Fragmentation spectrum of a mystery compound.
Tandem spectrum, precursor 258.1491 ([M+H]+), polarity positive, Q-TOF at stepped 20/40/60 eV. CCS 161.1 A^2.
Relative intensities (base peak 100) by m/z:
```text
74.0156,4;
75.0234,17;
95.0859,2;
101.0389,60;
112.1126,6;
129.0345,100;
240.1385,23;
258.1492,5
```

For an [M+H]+ ion, the uncharged species has mass 258.1491 - 1.0073 = 257.1418 Da.
At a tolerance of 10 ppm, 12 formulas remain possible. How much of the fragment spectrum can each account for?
C8H21ClFN5O -0.2 ppm, 58%
C7H21FN5O2P +0.5 ppm, 63%
C16H19NO2 +1.0 ppm, 100%
C13H20FNO3 -3.5 ppm, 62%
Fragments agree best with C16H19NO2, which has 8 rings plus double bonds and a +1.0 ppm error.
Diagnostic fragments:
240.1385 C16H18NO+, loss of water (H2O)
129.0345 C9H5O+, loss of C7H15NO
112.1126 C7H14N+, loss of C9H6O2
101.0389 C8H5+, loss of C8H15NO2
75.0234 C6H3+, loss of C10H17NO2
74.0156 C6H2+, loss of C10H18NO2
Compound: c1cc(C(=O)N2CCCC2C(O)CC)ccc1C#C; Formula: C16H19NO2
